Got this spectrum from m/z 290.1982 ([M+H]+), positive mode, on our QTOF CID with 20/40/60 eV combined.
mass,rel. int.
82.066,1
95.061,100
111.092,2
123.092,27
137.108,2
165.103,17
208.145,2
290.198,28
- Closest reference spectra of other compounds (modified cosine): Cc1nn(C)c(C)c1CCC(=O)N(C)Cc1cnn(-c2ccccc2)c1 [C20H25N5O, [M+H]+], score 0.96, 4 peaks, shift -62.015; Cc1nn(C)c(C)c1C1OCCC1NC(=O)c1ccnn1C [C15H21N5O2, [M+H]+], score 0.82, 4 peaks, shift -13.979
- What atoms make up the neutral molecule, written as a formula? C15H23N5O
- What's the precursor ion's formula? C15H24N5O+
- Top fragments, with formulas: 165.103 C9H13N2O+; 123.092 C7H11N2+; 95.061 C5H7N2+
- Which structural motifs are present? amide; pyrazole
- Name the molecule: N-methyl-N-[(1-methyl-1H-pyrazol-4-yl)methyl]-3-(1,3,5-trimethyl-1H-pyrazol-4-yl)propanamide
- Elucidated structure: C(Cc1c(C)nn(C)c1C)C(=O)N(C)Cc1cnn(C)c1
